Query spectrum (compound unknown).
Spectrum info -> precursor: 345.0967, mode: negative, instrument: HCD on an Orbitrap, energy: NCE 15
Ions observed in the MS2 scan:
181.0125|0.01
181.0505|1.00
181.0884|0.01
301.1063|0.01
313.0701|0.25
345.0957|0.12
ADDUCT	[M-H]-
FORMULA	C18H18O7
NAME	Monomethylsulochrin
SMILES	COC(=O)c1cc(O)cc(OC)c1C(=O)c1c(O)cc(C)cc1OC
